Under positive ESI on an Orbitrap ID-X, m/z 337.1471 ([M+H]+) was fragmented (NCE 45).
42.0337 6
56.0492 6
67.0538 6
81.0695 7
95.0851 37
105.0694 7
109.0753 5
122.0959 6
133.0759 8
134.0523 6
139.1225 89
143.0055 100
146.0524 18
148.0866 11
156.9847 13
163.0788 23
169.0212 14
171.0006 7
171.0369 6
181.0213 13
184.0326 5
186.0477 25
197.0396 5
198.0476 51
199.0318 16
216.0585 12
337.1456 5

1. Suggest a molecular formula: C18H22ClFN2O
2. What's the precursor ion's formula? C18H23ClFN2O+
3. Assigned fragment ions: 198.0476 C10H10ClFN+; 143.0055 C7H5ClF+; 139.1225 C8H15N2+
4. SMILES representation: Clc1ccc(C2OCCC2NC2CCC(C)(C#N)CC2)cc1F
5. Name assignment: rac-4-{[(2R,3S)-2-(4-chloro-3-fluorophenyl)oxolan-3-yl]amino}-1-methylcyclohexane-1-carbonitrile
